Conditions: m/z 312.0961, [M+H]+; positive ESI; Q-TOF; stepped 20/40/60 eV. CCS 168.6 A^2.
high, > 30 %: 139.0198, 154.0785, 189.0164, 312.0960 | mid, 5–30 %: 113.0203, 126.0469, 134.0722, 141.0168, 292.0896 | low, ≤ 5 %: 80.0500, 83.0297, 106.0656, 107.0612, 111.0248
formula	C14H12F3N3O2
groups	amide; benzene ring; pyrazole; aryl fluoride
smiles	C(=O)(c1c(F)cccc1OC(F)F)N1CCCc2n[nH]cc21
